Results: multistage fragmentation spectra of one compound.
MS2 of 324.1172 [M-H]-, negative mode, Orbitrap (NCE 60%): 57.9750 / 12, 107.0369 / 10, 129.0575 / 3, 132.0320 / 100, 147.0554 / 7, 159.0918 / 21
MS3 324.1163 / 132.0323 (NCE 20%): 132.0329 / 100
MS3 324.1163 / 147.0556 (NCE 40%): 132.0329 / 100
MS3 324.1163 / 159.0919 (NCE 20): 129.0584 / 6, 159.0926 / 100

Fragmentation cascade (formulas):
C18H18N3OS-, minus C8H7NOS gives C10H11N2-
{"formula": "C18H19N3OS", "smiles": "c1cc(OC)ccc1NC(=S)NCCc1c[nH]c2ccccc12"}
